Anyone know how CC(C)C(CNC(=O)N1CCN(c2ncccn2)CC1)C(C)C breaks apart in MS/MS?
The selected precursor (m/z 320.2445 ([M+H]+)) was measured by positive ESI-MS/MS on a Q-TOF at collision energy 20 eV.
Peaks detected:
mz = [122.0722, 165.1145, 191.0936, 320.2459];
ab = [100, 999, 64, 32];
Ion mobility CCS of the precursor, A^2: 176.1
